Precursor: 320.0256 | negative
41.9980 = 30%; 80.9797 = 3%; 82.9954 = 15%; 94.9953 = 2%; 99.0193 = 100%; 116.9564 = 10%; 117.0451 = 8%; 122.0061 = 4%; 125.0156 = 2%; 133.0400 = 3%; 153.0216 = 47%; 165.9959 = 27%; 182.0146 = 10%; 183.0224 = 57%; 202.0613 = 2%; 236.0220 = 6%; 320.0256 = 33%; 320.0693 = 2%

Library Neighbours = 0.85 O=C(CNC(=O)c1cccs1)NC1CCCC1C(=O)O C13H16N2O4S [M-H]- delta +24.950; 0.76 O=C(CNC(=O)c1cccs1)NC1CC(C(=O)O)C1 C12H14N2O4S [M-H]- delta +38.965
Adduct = [M-H]-
Neutral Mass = 321.0339
Formula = C14H12ClN3O2S
Precursor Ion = C14H11ClN3O2S-
Fragments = 165.9959 C7H4NO2S-; 153.0216 C7H6ClN2-; 99.0193 C3H3N2O2-; 82.9954 C4H3S-; 41.9980 CNO-
Smiles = O=C(CNC(=O)c1cccs1)NN=Cc1cccc(Cl)c1
Instrument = Orbitrap ID-X
Collision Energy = NCE 20/30/60 merged
